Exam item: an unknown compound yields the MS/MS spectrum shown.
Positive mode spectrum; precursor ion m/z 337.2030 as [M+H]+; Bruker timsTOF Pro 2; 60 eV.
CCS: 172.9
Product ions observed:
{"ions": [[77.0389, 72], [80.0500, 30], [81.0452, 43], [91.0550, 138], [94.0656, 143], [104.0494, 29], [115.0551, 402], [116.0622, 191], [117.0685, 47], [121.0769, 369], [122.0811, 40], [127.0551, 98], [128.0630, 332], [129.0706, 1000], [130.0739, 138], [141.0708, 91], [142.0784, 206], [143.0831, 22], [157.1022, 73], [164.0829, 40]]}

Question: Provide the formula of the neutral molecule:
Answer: C20H24N4O
Question: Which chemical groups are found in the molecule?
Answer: urea, benzene ring, pyrazole
Question: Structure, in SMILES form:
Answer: O=C(NCC1CC12CCc1ccccc12)NC1CCc2[nH]ncc2C1
